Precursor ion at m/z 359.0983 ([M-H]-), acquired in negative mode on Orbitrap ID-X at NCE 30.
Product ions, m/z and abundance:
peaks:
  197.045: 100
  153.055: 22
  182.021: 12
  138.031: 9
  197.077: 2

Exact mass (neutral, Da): 360.1056. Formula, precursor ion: C15H19O10-. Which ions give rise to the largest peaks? 197.045 C9H9O5-; 182.021 C8H6O5-; 153.055 C8H9O3-. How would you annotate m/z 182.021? C8H6O5-. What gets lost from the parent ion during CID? C6H10O5 (an anhydrohexose) to 197.045. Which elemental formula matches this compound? C15H20O10. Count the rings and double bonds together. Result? 6. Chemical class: Tannins. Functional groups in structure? carboxylic acid; alcohol; methoxy; glycoside; benzene ring. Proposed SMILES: COc1cc(C(=O)O)cc(OC)c1OC1OC(CO)C(O)C(O)C1O. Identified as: Glucosyringic acid.
